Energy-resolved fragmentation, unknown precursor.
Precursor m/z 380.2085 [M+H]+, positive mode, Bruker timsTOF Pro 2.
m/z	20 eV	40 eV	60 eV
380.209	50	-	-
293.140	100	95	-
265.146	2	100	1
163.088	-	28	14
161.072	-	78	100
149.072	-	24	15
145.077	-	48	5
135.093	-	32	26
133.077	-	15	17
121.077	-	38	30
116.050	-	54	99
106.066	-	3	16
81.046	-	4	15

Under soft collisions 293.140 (C17H17N4O+) leads; under hard collisions 161.072 (C9H9N2O+) leads.
1. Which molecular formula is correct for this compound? C21H25N5O2
2. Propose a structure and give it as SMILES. N#Cc1ccc(CNCC2CCn3ncc(C(=O)N4CCOCC4)c3C2)cc1
